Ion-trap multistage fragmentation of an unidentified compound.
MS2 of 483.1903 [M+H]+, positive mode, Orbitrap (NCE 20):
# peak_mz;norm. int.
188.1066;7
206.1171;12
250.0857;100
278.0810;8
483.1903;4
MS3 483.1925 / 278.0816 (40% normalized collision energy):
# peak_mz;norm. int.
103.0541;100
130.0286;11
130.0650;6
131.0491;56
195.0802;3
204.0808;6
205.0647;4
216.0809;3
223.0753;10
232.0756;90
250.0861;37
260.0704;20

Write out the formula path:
C29H27N2O5+, minus C12H15NO2 gives C17H12NO3+
Question: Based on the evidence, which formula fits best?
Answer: C29H26N2O5
Question: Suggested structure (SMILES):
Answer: CC1(C)CN(c2ccccc2)C(=O)C1OC(=O)C(Cc1ccccc1)N1C(=O)c2ccccc2C1=O
